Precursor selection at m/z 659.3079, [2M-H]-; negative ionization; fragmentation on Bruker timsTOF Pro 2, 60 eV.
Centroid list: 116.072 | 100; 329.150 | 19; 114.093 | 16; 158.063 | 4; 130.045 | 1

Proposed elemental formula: C18H22N2O4. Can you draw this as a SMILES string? CC(C)C(NC(=O)CCCc1ncc(-c2ccccc2)o1)C(=O)O. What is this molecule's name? 3-methyl-2-[4-(5-phenyl-1,3-oxazol-2-yl)butanamido]butanoic acid.
